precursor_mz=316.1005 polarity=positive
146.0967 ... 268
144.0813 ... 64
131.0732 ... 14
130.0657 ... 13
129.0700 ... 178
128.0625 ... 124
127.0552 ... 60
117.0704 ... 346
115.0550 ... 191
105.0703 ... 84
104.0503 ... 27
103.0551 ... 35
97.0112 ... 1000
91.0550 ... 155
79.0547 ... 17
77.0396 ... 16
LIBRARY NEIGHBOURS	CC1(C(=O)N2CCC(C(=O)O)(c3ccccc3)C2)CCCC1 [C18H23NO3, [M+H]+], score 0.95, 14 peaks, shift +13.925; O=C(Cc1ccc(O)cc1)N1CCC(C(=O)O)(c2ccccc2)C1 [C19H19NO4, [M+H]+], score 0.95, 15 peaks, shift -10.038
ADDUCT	[M+H]+
CANDIDATE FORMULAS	C17H17NO3S (+1.0 ppm), C12H12F3N5O2 (-3.4 ppm), C9H15F6NO4 (+8.6 ppm); 49 CHNOPSFCl formulas within 10 ppm
FORMULA	C17H17NO3S
NAME	3-phenyl-1-[2-(thiophen-3-yl)acetyl]pyrrolidine-3-carboxylic acid
SMILES	c1sccc1CC(=O)N1CCC(C(=O)O)(c2ccccc2)C1
INSTRUMENT	Bruker timsTOF Pro 2
COLLISION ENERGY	60 eV
CCS	173.4
